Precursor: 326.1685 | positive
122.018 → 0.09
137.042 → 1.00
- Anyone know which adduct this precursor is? [M+H]+
- Candidate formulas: C19H23N3S (-0.1 ppm), C9H21F2N9S (+1.1 ppm), C16H24FN3OS (-3.7 ppm), C10H23N5O7 (+4.5 ppm), C9H24N7O4P (-4.7 ppm); 14 CHNOPSFCl formulas within 5 ppm
- Formula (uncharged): C19H23N3S
- Peak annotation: 137.042 C8H9S+, 122.018 C7H6S+
- What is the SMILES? CSc1ccc(CN2CCC3CN(c4ccccn4)CC32)cc1
- Instrument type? Orbitrap ID-X
- Collision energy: NCE 60%
